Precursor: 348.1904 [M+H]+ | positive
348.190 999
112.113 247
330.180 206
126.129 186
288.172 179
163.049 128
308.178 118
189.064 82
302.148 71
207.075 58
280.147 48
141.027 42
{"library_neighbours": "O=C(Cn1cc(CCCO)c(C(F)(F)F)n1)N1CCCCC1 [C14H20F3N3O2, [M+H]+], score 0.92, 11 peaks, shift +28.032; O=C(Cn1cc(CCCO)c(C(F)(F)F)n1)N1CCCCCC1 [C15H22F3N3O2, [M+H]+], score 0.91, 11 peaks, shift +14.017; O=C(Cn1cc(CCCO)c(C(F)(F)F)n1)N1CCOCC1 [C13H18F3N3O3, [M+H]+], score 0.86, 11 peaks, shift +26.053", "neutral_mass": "347.1821", "candidate_formulas": "C9H24F3N9S (+1.1 ppm), C16H24F3N3O2 (+3.1 ppm), C11H25ClF3N7 (+5.5 ppm); 36 CHNOPSFCl formulas within 10 ppm", "formula": "C16H24F3N3O2", "fragments": "330.180 C16H23F3N3O+; 288.172 C16H22N3O2+; 163.049 C6H6F3N2+; 126.129 C8H16N+; 112.113 C7H14N+", "neutral_losses": "H2O (water) to 330.180", "groups": "amide; alcohol; piperidine; pyrazole; trifluoromethyl", "smiles": "C1C(C)CN(C(=O)Cn2cc(CCCO)c(C(F)(F)F)n2)CC1C", "instrument": "Bruker timsTOF Pro 2", "collision_energy": "20/40/60 eV combined", "ccs": "183.3"}
